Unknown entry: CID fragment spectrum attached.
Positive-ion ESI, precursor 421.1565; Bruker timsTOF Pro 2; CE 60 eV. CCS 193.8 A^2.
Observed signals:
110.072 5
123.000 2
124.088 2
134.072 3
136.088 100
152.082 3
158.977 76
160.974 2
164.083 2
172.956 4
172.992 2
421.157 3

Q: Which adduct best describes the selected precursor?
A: [M+H]+
Q: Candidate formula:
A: C21H26Cl2N4O
Q: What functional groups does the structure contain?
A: amide, benzene ring, aryl chloride
Q: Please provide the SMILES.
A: Cc1nnc2n1CC(C(=O)NCC1(c3ccc(Cl)cc3Cl)CCCCC1)CC2
Q: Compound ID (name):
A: N-{[1-(2,4-dichlorophenyl)cyclohexyl]methyl}-3-methyl-5H,6H,7H,8H-[1,2,4]triazolo[4,3-a]pyridine-6-carboxamide
